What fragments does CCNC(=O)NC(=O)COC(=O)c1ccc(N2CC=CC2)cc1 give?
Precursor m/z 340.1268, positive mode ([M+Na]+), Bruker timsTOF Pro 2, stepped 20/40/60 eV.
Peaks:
115.055 : 2% C9H7+ / 143.074 : 5% C10H9N+ / 144.080 : 5% C10H10N+ / 172.076 : 100% C11H10NO+ / 269.090 : 5% C13H14N2NaO3+ / 295.069 : 9% / 340.127 : 17% C16H19N3NaO4+
